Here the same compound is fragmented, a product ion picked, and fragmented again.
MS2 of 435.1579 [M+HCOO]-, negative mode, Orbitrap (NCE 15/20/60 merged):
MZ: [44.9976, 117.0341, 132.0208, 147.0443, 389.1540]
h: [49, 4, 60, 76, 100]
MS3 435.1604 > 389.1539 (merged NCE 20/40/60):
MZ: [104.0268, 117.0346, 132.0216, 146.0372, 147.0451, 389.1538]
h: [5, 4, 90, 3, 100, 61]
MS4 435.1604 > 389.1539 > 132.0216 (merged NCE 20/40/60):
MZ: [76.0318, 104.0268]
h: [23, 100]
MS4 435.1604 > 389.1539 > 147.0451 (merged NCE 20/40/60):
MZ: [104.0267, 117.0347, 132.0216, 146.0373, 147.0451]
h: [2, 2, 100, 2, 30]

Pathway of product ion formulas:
C21H27N2O6S- -(CH2O2)-> C20H25N2O4S- -(C12H21N2O2S)-> C8H4O2-
C21H27N2O6S- -(CH2O2)-> C20H25N2O4S- -(C11H18N2O2S)-> C9H7O2-
Q: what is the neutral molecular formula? C20H26N2O4S. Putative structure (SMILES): COc1cccc2cc(C(=O)NCC3(N4CCOCC4)CCSCC3)oc12.
